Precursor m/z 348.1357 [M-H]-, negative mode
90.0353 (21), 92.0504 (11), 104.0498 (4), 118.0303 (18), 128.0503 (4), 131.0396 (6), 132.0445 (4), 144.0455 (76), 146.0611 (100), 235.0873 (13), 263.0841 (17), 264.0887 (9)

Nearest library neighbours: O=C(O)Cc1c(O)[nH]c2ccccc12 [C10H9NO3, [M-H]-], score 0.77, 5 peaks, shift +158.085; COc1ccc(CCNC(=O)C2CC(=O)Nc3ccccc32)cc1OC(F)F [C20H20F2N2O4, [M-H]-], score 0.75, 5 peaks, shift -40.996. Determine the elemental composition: C20H19N3O3. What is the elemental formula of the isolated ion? C20H18N3O3-. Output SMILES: O=C1CCc2cc(C(=O)Nc3cccc(C(=O)NC4CC4)c3)ccc2N1. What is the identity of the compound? N-[3-(cyclopropylcarbamoyl)phenyl]-2-oxo-1,2,3,4-tetrahydroquinoline-6-carboxamide. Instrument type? Bruker timsTOF Pro 2. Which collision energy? 60 eV. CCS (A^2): 196.5.
